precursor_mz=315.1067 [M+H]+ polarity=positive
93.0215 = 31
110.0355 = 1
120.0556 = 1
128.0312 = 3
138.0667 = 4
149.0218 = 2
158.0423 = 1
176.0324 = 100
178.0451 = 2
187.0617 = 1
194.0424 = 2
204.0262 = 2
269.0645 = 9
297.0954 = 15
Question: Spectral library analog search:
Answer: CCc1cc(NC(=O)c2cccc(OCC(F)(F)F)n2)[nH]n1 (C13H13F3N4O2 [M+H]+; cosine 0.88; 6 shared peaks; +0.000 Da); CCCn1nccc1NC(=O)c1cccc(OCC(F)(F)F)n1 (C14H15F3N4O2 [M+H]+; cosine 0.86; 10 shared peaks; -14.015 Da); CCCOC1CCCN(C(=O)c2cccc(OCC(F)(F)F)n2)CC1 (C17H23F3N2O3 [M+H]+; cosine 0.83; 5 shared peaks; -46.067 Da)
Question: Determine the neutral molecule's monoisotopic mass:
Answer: 314.0991
Question: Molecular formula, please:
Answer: C13H13F3N4O2
Question: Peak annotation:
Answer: 297.0954 C13H12F3N4O+, 269.0645 C11H8F3N4O+, 176.0324 C7H5F3NO+, 138.0667 C6H8N3O+
Question: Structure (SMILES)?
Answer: CCn1cc(NC(=O)c2cccc(OCC(F)(F)F)n2)cn1
Question: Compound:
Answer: N-(1-ethyl-1H-pyrazol-4-yl)-6-(2,2,2-trifluoroethoxy)pyridine-2-carboxamide
Question: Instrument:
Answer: Bruker timsTOF Pro 2
Question: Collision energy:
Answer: 40 eV
Question: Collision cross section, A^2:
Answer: 170.5
